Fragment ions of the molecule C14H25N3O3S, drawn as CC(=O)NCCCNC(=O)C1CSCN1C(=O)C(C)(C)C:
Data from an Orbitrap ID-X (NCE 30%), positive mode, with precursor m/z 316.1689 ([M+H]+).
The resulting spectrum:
57.0698; 100 / 200.0740; 21 / 172.0791; 12 / 173.0744; 10 / 100.0756; 8 / 85.0646; 5 / 232.1116; 5 / 117.1022; 4
